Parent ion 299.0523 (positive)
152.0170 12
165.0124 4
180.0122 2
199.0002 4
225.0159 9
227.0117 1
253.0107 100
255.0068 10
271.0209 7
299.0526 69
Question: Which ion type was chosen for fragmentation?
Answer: [M+H]+
Question: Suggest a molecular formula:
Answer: C12H14N2O3S2
Question: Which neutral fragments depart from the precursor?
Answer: C2H4 (ethylene) to 271.0209; C2H6O (ethanol) to 253.0107
Question: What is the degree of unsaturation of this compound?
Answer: 7
Question: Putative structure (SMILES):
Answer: CCOC(=O)C(C)Sc1nc2ccsc2c(=O)n1C
Question: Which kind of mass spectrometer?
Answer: Bruker timsTOF Pro 2
Question: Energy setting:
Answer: 20 eV
Question: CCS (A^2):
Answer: 162.6
